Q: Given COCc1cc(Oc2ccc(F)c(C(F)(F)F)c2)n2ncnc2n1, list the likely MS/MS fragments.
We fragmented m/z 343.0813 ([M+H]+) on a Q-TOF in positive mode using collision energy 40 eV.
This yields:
mz	Abundance	assignment
312.063	100	C13H8F4N4O+
343.081	57	C14H11F4N4O2+
299.056	18	C12H7F4N4O+
149.046	15
164.070	12
121.052	4
134.059	3
163.017	3
181.073	2	C7H9N4O2+
190.029	2
327.051	2	C13H7F4N4O2+
122.036	2
CCS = 172.6
